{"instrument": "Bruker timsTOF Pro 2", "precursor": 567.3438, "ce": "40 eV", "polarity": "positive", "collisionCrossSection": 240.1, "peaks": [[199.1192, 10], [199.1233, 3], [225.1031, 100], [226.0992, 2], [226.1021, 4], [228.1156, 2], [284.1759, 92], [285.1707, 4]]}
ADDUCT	[2M+H]+
FORMULA	C17H21N3O
FRAGMENTS	284.1759 C17H22N3O+, 225.1031 C14H13N2O+, 199.1233 C13H15N2+
GROUPS	amide, aniline nitrogen, benzene ring, pyridine
SMILES	Cc1cc(NCc2ccncc2)ccc1C(=O)NC(C)C
